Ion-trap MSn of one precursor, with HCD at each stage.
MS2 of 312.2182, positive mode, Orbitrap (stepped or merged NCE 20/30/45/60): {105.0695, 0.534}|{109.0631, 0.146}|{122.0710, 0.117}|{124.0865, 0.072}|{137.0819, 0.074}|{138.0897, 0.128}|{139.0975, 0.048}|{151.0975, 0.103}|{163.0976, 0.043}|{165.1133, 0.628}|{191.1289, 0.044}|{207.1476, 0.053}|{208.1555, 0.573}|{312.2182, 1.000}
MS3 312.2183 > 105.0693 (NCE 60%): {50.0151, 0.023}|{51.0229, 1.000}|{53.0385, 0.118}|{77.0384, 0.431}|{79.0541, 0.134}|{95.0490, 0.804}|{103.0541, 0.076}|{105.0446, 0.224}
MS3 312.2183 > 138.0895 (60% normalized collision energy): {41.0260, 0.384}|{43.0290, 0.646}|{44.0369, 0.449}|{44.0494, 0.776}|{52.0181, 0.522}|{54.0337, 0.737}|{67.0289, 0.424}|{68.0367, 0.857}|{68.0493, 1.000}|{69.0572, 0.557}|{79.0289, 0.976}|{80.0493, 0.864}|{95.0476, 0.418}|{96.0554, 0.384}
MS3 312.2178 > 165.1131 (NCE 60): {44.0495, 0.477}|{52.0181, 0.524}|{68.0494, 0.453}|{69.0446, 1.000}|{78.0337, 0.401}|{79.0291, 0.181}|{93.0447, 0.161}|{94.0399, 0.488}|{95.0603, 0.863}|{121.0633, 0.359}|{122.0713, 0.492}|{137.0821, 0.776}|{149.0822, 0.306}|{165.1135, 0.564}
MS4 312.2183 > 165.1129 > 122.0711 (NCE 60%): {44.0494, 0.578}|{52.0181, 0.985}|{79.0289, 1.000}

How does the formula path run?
C18H26N5+ -(C10H17N5)-> C8H9+
C18H26N5+ -(C12H16N)-> C6H10N4+
C18H26N5+ -(C10H13N)-> C8H13N4+ -(C2H5N)-> C6H8N3+
Adduct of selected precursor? [M+H]+. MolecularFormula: C18H25N5. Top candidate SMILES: CC(c1ccccc1)N1CCN(c2ccc(N(C)C)nn2)CC1.
